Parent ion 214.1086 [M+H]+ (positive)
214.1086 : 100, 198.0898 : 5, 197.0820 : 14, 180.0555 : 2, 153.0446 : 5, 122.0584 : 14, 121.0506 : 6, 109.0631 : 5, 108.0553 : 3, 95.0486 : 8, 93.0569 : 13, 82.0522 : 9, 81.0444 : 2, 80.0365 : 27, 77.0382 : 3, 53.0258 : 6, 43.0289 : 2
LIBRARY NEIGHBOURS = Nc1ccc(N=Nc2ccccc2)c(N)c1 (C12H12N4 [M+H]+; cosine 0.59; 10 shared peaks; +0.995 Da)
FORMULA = C11H11N5
PRECURSOR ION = C11H12N5+
FRAGMENTS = 198.0898 C11H10N4+, 197.0820 C11H9N4+, 122.0584 C5H6N4+, 121.0506 C5H5N4+, 109.0631 C5H7N3+, 108.0553 C5H6N3+
NEUTRAL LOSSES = H3N (ammonia) to 197.0820
RDBE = 9
CLASS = Pyridines and derivatives / Aminopyridines and derivatives
SMILES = Nc1ccc(N=Nc2ccccc2)c(N)n1
NAME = phenazopyridine
INSTRUMENT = Orbitrap ID-X, MSn scans merged into one pseudo-MS2
COLLISION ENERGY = merged NCE 15/20/40/60
